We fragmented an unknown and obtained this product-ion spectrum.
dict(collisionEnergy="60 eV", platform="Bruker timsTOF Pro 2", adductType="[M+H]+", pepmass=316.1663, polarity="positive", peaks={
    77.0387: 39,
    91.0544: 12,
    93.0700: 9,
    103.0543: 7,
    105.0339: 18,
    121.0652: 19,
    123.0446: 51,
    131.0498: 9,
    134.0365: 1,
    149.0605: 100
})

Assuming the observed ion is [M+H]+, M is 316.1663 - 1.0073 = 315.1590 Da.
Exam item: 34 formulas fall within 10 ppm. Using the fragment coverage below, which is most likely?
C10H21N9OS +0.1 ppm, 100%
C14H22FN3O4 -1.3 ppm, 100%
C17H21N3O3 +2.3 ppm, 100%
C11H22N7O2P +5.6 ppm, 100%
Tied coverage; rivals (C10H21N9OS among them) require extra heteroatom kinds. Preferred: C17H21N3O3, +2.3 ppm, RDBE 9.
With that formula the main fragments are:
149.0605 C9H9O2+, loss of C8H13N3O
123.0446 C7H7O2+, loss of C10H15N3O
121.0652 C8H9O+, loss of C9H13N3O2
105.0339 C7H5O+, loss of C10H17N3O2
93.0700 C7H9+, loss of C10H13N3O3
91.0544 C7H7+, loss of C10H15N3O3; benzyl/tropylium
77.0387 C6H5+, loss of C11H17N3O3; phenyl
Substructure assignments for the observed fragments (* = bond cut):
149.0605 *Cc1ccc2c(c1)OCCO2
Best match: 2-[(4R)-1-[(2,3-dihydro-1,4-benzodioxin-6-yl)methyl]-4-methoxypyrrolidin-2-yl]-1H-imidazole (C17H21N3O3), SMILES COC1CC(c2ncc[nH]2)N(Cc2ccc3c(c2)OCCO3)C1
